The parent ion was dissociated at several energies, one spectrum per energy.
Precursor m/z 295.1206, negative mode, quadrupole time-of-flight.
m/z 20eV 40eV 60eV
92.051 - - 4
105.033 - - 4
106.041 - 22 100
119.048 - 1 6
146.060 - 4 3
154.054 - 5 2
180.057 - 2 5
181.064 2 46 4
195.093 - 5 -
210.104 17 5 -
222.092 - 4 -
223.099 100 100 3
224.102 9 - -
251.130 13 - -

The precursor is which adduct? [M-H]-
Major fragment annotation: 251.130 C15H15N4-, 223.099 C13H11N4-
State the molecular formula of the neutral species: C16H16N4O2
Write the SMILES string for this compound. CCn1cc(-c2nn(-c3ccccc3)cc2C(=O)O)c(C)n1
